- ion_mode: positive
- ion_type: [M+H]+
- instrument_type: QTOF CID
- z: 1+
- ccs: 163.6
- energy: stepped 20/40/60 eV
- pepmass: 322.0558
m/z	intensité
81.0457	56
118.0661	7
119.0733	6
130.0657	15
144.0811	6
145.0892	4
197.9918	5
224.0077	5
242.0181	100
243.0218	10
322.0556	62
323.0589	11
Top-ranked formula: C14H16BrN3O. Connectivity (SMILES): Brc1ccccc1C1CN(Cc2c[nH]cn2)CCO1.
